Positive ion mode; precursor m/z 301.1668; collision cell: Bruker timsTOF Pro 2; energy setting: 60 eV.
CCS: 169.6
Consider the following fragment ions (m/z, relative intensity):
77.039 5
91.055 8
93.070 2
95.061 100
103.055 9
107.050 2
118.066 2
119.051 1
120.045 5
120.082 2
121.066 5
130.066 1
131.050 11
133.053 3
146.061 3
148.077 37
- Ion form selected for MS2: [M+H]+
- Determine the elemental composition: C16H20N4O2
- Elucidated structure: N(C)(Cc1cnn(C)c1)C(=O)C1NCCOc2ccccc21
